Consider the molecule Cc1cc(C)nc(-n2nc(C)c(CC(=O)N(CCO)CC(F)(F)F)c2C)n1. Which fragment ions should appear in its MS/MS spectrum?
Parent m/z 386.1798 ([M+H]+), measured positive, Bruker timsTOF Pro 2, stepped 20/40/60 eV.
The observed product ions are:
ProductMz|intensity [%]|ion
107.0608|4|C6H7N2+
174.1031|31|C10H12N3+
175.1105|20|
188.1196|4|
201.1137|5|C11H13N4+
215.1295|63|C12H15N4+
243.1239|5|C13H15N4O+
386.1808|100|C17H23F3N5O2+
CCS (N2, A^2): 191.4
